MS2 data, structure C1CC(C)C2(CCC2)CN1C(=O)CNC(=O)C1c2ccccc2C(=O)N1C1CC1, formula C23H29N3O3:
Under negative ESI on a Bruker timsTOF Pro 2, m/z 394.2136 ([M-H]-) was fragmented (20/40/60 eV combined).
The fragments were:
(102.0350 0.03) <C7H4N->; (131.0382 0.07) <C8H5NO->; (132.0453 0.22) <C8H6NO->; (144.0461 0.05) <C9H6NO->; (172.0772 1.00) <C11H10NO->; (394.2142 0.03) <C23H28N3O3->
